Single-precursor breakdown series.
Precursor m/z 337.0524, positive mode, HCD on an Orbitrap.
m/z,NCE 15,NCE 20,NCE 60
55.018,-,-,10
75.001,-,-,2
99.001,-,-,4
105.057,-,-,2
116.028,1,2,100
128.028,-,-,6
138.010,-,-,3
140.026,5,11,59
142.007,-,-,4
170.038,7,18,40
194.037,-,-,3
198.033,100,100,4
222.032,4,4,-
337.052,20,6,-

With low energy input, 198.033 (C7H8N3O2S+) is the prominent product ion; with high energy input, 116.028 (C3H6N3S+) is.
ADDUCT	[M+H]+
FRAGMENTS	198.033 C7H8N3O2S+; 170.038 C6H8N3OS+; 140.026 C7H7ClN+; 116.028 C3H6N3S+; 55.018 C3H3O+
FORMULA	C14H13ClN4O2S
SMILES	Cc1nnc(NC(=O)C2CC(=O)N(c3ccc(Cl)cc3)C2)s1
